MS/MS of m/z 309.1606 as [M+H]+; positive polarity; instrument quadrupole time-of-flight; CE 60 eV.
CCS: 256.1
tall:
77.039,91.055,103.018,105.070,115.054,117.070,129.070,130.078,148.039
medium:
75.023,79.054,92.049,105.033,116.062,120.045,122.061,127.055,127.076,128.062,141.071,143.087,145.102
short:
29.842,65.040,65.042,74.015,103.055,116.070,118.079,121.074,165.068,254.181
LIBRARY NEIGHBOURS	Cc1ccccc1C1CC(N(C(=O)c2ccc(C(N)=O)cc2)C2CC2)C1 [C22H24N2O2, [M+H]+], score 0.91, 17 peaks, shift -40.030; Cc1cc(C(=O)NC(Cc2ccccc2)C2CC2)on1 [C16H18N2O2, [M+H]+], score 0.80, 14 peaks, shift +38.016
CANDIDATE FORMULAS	C19H20N2O2 (+2.7 ppm), C11H21F5N2O2 (+3.3 ppm), C11H24N4O4S (+4.9 ppm); 26 CHNOPSFCl formulas within 10 ppm
FORMULA	C19H20N2O2
DIAGNOSTIC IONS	91.055 = benzyl/tropylium, 77.039 = phenyl
NAME	N1-(2-methyl-1,2,3,4-tetrahydronaphthalen-2-yl)benzene-1,4-dicarboxamide
SMILES	CC1(NC(=O)c2ccc(C(N)=O)cc2)CCc2ccccc2C1
